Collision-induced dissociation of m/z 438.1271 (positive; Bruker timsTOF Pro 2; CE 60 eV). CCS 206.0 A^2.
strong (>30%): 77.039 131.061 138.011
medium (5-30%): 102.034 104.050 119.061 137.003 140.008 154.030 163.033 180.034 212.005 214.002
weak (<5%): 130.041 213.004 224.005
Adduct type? [M+H]+
Neutral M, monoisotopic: 437.1189
Determine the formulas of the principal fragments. 212.005 C8H7ClN3S+; 119.061 C7H7N2+; 77.039 C6H5+
Ion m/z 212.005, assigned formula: C8H7ClN3S+
Identify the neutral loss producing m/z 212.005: C13H14N4
Proposed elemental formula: C21H20ClN7S
What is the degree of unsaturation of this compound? 15
Structure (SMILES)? Clc1ccccc1-c1nnc(SCc2nnnn2-c2ccccc2)n1C1CCCC1
